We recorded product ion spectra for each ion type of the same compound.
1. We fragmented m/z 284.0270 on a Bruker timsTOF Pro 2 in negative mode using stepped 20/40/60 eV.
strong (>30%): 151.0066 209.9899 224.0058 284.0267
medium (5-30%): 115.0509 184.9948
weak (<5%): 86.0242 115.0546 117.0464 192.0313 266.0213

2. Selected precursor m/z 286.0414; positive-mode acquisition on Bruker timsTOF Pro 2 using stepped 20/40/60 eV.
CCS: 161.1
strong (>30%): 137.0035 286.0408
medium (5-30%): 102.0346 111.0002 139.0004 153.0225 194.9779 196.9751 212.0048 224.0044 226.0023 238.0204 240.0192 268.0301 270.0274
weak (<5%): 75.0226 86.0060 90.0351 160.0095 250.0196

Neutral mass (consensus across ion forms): 285.0343 from 284.0270 as [M-H]-, 285.0341 from 286.0414 as [M+H]+
Proposed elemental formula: C11H12ClN3O2S. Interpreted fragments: from the [M-H]- precursor, 224.0058 C9H7ClN3S-; 209.9899 C8H5ClN3S-. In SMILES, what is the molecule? c1cccc(-c2nnc(NCC(O)CO)s2)c1Cl.
